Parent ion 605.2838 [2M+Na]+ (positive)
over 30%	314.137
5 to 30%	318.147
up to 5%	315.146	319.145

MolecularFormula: C16H21NO4
Instrument: Bruker timsTOF Pro 2
CE: stepped 20/40 eV
Collision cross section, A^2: 222.2
